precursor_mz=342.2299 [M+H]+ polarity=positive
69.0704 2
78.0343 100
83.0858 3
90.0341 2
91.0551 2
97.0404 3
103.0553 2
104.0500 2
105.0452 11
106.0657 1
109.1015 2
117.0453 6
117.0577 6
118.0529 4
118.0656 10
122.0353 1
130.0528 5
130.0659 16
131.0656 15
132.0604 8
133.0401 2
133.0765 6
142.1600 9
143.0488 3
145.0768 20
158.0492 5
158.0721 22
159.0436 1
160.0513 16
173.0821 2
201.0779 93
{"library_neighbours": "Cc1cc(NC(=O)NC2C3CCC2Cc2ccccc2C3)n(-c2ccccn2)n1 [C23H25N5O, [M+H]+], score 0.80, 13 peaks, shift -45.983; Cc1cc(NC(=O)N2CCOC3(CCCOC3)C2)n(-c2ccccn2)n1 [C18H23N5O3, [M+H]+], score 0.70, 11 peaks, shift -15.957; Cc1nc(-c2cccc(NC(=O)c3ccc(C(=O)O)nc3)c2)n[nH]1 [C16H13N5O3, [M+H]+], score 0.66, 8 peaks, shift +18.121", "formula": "C19H27N5O", "fragments": "201.0779 C10H9N4O+; 160.0513 C8H6N3O+; 158.0721 C9H8N3+; 142.1600 C9H20N+; 78.0343 C5H4N+", "smiles": "Cc1cc(NC(=O)N(C)CCC2CCCCC2)n(-c2ccccn2)n1", "name": "1-(2-cyclohexylethyl)-1-methyl-3-[3-methyl-1-(pyridin-2-yl)-1H-pyrazol-5-yl]urea", "instrument": "Bruker timsTOF Pro 2", "collision_energy": "60 eV", "ccs": "189.4"}
